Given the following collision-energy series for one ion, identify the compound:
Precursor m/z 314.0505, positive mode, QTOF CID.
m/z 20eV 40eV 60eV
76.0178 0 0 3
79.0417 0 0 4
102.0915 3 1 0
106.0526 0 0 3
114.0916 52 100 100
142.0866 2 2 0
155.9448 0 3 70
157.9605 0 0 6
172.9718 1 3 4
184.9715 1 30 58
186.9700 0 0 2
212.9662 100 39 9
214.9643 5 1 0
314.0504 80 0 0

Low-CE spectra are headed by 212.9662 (C7H6BrN2O+); high-CE spectra are headed by 114.0916 (C6H12NO+).
Question: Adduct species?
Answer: [M+H]+
Question: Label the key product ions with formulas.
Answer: 212.9662 C7H6BrN2O+; 184.9715 C6H6BrN2+; 155.9448 C5H3BrN+; 114.0916 C6H12NO+
Question: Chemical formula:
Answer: C12H16BrN3O2
Question: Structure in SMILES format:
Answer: CC1COCCN1CC(=O)Nc1ccc(Br)cn1
Question: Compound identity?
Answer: N-(5-bromopyridin-2-yl)-2-(3-methylmorpholin-4-yl)acetamide
